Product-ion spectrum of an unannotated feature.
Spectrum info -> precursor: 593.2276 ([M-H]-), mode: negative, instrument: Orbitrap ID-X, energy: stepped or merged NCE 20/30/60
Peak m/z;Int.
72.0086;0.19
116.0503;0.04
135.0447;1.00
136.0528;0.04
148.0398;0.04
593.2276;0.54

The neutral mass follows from [M-H]- as 593.2276 + 1.0073 = 594.2349 Da.
318 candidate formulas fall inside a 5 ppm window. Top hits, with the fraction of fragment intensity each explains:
C24H36F2N4O11 0.0 ppm, 100%
C25H36Cl2N10O3 0.0 ppm, 100%
C20H32F6N8O6 0.0 ppm, 100%
C28H31FN8O6 -0.3 ppm, 100%
C35H34N2O7 -2.9 ppm, 100%
Rather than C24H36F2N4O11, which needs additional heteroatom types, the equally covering C35H34N2O7 is selected (-2.9 ppm, RDBE 20).
Observed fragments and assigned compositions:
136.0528 C8H8O2-, loss of C27H25N2O5
135.0447 C8H7O2-, loss of C27H26N2O5
116.0503 C8H6N-, loss of C27H27NO7
72.0086 C2H2NO2-, loss of C33H31NO5
Annotation: Cc1cc(CNC(CO)C(=O)O)c(OCc2cccc(C#N)c2)cc1OCc1cccc(-c2ccc3c(c2)OCCO3)c1C, C35H34N2O7
